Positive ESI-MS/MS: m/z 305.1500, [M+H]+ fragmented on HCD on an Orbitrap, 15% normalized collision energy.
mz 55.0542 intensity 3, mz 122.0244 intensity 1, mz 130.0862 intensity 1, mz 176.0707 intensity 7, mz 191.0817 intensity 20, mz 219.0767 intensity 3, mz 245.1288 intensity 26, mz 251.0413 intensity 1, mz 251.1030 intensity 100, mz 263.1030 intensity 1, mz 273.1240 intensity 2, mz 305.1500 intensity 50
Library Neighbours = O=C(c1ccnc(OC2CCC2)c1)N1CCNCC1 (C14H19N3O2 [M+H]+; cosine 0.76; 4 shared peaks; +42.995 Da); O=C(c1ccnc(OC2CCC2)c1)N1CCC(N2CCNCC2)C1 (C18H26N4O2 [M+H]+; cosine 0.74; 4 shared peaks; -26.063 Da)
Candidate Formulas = C9H20N8O2S (-0.9 ppm), C16H20N2O4 (+1.4 ppm), C11H23F3N2O2S (-1.7 ppm), C13H21FN2O5 (-2.4 ppm), C9H17F5N6 (-2.5 ppm); 16 CHNOPSFCl formulas within 5 ppm
Formula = C16H20N2O4
Smiles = COC(=O)C1CCCN1C(=O)c1ccnc(OCC2CC2)c1
